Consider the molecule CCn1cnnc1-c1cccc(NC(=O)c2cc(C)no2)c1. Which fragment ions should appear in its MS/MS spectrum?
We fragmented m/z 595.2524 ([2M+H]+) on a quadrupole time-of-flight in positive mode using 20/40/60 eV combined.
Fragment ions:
(82.0263, 3)|(187.0625, 5) = C9H7N4O+|(298.1300, 100) = C15H16N5O2+
